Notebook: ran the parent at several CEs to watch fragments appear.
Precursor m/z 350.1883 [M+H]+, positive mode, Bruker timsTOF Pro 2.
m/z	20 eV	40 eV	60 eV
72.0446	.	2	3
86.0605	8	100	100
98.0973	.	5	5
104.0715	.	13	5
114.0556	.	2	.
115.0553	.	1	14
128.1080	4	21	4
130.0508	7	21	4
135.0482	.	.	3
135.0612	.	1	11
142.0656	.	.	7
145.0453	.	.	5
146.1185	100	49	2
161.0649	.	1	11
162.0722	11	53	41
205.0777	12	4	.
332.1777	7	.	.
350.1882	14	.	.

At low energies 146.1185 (C7H16NO2+) dominates the spectrum; 86.0605 (C4H8NO+) does so at high energies.
Q: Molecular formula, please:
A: C18H24FN3O3
Q: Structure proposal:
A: CC(O)CC1COCCN1C(=O)NCCc1c[nH]c2cc(F)ccc12
